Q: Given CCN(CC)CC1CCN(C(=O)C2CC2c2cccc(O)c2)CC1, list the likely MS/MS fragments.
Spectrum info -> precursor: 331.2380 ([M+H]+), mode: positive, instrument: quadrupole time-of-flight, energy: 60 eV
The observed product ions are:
77.0385; 19% <C6H5+>,
79.0542; 22% <C6H7+>,
91.0545; 2% <C7H7+>,
98.0968; 100% <C6H12N+>,
103.0546; 18% <C8H7+>,
105.0703; 82% <C8H9+>,
107.0498; 6% <C7H7O+>,
115.0545; 46% <C9H7+>,
131.0496; 6% <C9H7O+>,
132.0568; 3% <C9H8O+>,
133.0653; 39% <C9H9O+>,
143.0497; 15% <C10H7O+>
Collision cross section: 184.4
